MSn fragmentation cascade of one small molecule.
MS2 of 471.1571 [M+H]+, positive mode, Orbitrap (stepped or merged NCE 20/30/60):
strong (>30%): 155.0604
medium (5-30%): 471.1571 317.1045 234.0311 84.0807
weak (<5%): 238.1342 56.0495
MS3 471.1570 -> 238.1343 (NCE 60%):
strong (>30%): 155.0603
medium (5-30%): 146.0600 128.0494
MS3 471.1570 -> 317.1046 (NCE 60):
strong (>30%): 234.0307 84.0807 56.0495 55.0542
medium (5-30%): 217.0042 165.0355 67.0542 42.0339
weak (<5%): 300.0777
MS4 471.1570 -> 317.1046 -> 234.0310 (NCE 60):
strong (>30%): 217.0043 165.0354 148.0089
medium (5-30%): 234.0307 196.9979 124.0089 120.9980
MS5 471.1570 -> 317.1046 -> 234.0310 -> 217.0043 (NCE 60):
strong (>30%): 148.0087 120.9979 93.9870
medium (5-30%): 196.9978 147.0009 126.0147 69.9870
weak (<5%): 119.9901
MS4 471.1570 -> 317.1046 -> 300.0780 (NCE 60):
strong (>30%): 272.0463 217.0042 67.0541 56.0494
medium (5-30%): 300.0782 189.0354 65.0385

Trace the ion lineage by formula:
C23H22F3N6S+ -(C8H6F3N3S)-> C15H16N3+
C23H22F3N6S+ -(C10H6N2)-> C13H16F3N4S+ -(C5H9N)-> C8H7F3N3S+ -(H3N)-> C8H4F3N2S+
C23H22F3N6S+ -(C10H6N2)-> C13H16F3N4S+ -(H3N)-> C13H13F3N3S+
What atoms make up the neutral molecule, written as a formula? C23H21F3N6S. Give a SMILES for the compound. C1(Nc2ncnc3sc(CC(F)(F)F)cc23)CCN(Cc2ccc3[nH]c(C#N)cc3c2)CC1.
